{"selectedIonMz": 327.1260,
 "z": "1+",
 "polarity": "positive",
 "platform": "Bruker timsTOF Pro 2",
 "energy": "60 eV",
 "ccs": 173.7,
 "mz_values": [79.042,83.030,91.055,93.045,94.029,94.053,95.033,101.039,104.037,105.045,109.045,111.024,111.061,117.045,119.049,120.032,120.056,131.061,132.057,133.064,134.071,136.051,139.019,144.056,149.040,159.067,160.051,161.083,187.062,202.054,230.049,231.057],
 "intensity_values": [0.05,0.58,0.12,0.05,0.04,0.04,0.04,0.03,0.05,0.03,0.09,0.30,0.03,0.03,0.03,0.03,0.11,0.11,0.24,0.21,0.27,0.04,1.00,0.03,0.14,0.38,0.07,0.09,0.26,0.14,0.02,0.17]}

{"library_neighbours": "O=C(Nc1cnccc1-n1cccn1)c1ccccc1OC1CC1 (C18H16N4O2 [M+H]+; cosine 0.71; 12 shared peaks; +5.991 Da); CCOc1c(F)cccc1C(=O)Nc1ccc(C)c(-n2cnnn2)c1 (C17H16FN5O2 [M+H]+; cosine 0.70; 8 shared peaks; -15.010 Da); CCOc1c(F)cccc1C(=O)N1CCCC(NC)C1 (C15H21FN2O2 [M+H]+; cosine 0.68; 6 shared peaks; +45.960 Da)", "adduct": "[M+H]+", "candidate_formulas": "C14H24F2O2S2 (+0.4 ppm), C17H15FN4O2 (+2.5 ppm), C13H21ClF2N2O3 (-6.6 ppm); 55 CHNOPSFCl formulas within 10 ppm", "formula": "C17H15FN4O2", "diagnostic_ions": "109.045 = fluorobenzyl", "smiles": "CCOc1c(F)cccc1C(=O)Nc1cnccc1-n1cccn1"}
